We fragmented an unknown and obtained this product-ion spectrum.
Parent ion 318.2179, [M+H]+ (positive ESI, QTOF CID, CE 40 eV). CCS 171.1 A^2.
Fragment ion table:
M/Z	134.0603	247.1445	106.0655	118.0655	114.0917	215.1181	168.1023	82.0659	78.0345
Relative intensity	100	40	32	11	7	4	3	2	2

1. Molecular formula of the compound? C18H27N3O2
2. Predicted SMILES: COC1CC(CN2CCCC2)N(C(=O)CCc2ccccn2)C1
